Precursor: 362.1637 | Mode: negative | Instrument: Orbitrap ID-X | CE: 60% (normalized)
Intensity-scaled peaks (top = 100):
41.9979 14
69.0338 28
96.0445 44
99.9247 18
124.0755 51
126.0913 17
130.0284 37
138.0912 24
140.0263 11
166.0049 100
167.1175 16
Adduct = [M-H]-
Formula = C19H26ClN3O2
Fragments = 166.0049 C8H5ClNO-; 124.0755 C7H10NO-; 96.0445 C5H6NO-
Groups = amide; urea; benzene ring; piperidine; pyrrolidine; aryl chloride
Name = N-(5-CHLORO-2-METHYLPHENYL)-4-[2-OXO-2-(PYRROLIDIN-1-YL)ETHYL]PIPERIDINE-1-CARBOXAMIDE
Smiles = Cc1ccc(Cl)cc1NC(=O)N1CCC(CC(=O)N2CCCC2)CC1
